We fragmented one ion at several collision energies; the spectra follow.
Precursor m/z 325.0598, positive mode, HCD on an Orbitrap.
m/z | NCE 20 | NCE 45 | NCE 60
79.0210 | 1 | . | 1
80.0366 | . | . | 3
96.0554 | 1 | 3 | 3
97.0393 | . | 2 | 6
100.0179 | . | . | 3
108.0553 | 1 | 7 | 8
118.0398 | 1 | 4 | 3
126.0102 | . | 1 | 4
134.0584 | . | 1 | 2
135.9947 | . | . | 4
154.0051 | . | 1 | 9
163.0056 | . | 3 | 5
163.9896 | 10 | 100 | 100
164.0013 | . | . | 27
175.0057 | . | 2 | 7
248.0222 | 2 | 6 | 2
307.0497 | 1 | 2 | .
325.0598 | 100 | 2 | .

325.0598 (C15H10ClN6O+) rules the low-energy spectrum, and 163.9896 (C8H3ClNO+) rules the high-energy one.
Question: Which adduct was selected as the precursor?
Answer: [M+H]+
Question: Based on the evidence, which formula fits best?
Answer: C15H9ClN6O
Question: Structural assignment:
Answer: N#Cc1ccc(Cl)c(C(=O)Nc2cnn(-c3ncccn3)c2)c1
